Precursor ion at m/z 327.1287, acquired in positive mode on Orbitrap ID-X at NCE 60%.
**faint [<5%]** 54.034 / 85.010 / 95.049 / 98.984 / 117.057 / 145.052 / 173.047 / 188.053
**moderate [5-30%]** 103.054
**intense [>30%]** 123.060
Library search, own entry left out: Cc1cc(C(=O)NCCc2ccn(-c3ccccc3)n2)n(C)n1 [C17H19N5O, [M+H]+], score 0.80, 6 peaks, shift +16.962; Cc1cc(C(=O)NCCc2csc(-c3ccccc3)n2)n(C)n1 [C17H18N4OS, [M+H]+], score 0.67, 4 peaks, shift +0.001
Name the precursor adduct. [M+H]+
Anyone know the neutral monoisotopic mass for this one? 326.1213
Deduce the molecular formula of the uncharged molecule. C14H19FN4O2S
Which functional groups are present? sulfonamide, benzene ring, aryl fluoride
Which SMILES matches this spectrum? Cc1cc(F)ccc1Cn1cc(C(C)(C)NS(C)(=O)=O)nn1
